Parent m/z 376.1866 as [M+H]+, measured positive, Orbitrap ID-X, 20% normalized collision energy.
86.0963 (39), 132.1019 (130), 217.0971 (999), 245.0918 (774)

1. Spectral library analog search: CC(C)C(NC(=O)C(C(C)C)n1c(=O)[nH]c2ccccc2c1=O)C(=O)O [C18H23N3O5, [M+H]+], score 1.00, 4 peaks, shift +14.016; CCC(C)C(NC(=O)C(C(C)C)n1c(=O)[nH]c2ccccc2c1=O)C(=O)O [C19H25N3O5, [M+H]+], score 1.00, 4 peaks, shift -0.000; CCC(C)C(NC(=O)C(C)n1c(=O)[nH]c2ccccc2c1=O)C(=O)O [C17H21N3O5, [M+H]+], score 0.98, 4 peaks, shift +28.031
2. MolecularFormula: C19H25N3O5
3. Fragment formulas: 245.0918 C13H13N2O3+, 217.0971 C12H13N2O2+, 132.1019 C6H14NO2+
4. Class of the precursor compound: Organic acids and derivatives / Carboxylic acids and derivatives
5. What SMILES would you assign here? CC(C)CC(NC(=O)C(C(C)C)n1c(=O)[nH]c2ccccc2c1=O)C(=O)O
6. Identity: EiM07-17670
